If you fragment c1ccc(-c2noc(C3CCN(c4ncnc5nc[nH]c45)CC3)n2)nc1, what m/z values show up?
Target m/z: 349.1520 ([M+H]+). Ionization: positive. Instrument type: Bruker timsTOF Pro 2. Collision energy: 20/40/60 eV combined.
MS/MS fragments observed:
[78.034, 4],
[82.065, 2],
[105.045, 3],
[119.036, 11],
[120.053, 13],
[121.052, 6],
[136.062, 5],
[148.062, 61],
[160.062, 3],
[174.078, 28],
[200.093, 9],
[202.109, 28],
[212.093, 2],
[230.104, 11],
[349.153, 100]
